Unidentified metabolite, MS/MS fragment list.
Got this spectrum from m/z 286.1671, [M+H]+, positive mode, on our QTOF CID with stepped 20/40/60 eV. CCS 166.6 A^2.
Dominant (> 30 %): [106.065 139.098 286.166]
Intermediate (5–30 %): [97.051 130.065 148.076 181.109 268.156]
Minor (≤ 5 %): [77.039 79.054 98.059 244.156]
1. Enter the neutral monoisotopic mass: 285.1590
2. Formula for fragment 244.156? C13H18N5+
3. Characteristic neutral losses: H2O (water) to 268.156, C2H2O (ketene) to 244.156
4. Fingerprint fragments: 77.039 = phenyl
5. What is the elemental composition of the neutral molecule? C15H19N5O
6. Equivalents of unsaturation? 9
7. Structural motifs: amide; aniline nitrogen; benzene ring
8. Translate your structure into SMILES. CC(=O)Nc1ccccc1CNc1nnc2n1CCCC2
9. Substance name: N-{2-[({5H,6H,7H,8H-[1,2,4]triazolo[4,3-a]pyridin-3-yl}amino)methyl]phenyl}acetamide
